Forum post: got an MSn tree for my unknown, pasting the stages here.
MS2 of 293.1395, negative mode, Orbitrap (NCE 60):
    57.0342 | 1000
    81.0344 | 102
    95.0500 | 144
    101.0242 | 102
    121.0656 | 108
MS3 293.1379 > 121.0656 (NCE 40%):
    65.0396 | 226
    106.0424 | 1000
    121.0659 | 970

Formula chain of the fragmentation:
C16H21O5- -(C8H12O4)-> C8H9O-
Ion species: [M-H]-. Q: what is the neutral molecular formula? C16H22O5. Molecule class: Lipids and lipid-like molecules > Fatty Acyls > Fatty acids and conjugates. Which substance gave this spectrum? (E)-4-hydroxy-4-[4-oxo-2-[(E)-6-oxohept-1-enyl]cyclopentyl]but-2-enoic acid. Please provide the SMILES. CC(=O)CCCC=CC1CC(=O)CC1C(O)C=CC(=O)O. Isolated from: Mallotus nudiflorus, Cylindrocarpon obtusisporum.
